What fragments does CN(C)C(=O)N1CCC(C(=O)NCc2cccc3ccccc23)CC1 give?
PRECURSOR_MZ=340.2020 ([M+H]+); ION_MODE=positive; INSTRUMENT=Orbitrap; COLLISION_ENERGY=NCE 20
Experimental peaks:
strong: 112.075 [C6H10NO+]. medium: 141.069 [C11H9+]	295.145 [C18H19N2O2+]	340.202 [C20H26N3O2+]. weak: 183.112 [C9H15N2O2+]	251.154 [C17H19N2+].
